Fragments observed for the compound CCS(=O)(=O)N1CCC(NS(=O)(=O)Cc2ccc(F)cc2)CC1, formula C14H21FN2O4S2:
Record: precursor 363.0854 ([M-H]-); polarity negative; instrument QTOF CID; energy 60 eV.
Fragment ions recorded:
strong (>30%): 63.9633 108.0128 136.0432
medium (5-30%): 64.9708 78.9733 115.0098 161.0376
weak (<5%): 93.0006 95.0318 95.0636 162.0485
